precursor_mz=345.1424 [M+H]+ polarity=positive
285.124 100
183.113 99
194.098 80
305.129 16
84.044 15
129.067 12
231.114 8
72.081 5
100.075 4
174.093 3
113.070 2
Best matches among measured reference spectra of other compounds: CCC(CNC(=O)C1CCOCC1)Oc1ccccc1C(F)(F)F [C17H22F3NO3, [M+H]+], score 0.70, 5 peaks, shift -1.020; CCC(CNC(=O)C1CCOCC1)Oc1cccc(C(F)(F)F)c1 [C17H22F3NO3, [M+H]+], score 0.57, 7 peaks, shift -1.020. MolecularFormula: C16H19F3N2O3. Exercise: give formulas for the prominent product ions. 305.129 C16H18FN2O3+, 285.124 C16H17N2O3+, 183.113 C9H15N2O2+, 129.067 C5H9N2O2+, 100.075 C5H10NO+, 84.044 C4H6NO+, 72.081 C4H10N+. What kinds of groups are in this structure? amide, lactam, benzene ring, trifluoromethyl. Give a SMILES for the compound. CCC(CNC(=O)C1CCC(=O)N1)Oc1ccccc1C(F)(F)F. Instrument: Bruker timsTOF Pro 2. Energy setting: 20 eV. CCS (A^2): 178.1.
